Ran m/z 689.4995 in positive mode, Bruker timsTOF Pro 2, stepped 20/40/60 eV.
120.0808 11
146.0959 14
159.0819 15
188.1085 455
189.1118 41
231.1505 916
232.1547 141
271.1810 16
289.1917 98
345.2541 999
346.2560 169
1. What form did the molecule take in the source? [2M+H]+
2. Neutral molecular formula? C21H32N2O2
3. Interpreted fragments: 345.2541 C21H33N2O2+; 231.1505 C14H19N2O+; 188.1085 C12H14NO+
4. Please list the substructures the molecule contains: lactam, secondary amine, benzene ring
5. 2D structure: CC1(C)CC(NCc2ccc(CN3CCCC3=O)cc2)CC(C)(C)O1
6. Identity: 1-[(4-{[(2,2,6,6-tetramethyloxan-4-yl)amino]methyl}phenyl)methyl]pyrrolidin-2-one
